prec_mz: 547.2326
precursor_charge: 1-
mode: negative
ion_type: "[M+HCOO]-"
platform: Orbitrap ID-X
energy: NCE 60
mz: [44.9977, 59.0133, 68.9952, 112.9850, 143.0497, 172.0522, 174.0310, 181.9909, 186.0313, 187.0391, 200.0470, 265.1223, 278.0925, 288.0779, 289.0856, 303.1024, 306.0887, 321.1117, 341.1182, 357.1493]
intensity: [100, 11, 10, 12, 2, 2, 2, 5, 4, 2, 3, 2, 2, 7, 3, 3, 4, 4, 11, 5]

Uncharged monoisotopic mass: 502.2367. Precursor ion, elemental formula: C29H36FO9-. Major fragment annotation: 59.0133 C2H3O2-, 44.9977 CHO2-. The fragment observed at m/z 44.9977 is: CHO2-. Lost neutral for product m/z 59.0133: C27H33FO7. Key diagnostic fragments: 59.0133 = acetate or sugar cross-ring ion. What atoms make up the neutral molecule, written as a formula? C28H35FO7. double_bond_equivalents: 11. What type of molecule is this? Steroids and steroid derivatives / Pregnane steroids. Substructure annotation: ester, ketone, alcohol, steroid-type tetracycle. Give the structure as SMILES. CC(=O)OCC(=O)C12OC3(CCCC3)OC1CC1C3CCC4=CC(=O)C=CC4(C)C3(F)C(O)CC12C. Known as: amcinonide.
